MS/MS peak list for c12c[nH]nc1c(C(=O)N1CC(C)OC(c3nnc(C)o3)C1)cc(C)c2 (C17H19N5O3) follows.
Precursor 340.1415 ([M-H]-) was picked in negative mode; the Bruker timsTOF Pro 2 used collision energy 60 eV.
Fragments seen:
[83.0254,99],[130.0537,364],[131.0616,999]
Collision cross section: 186.6
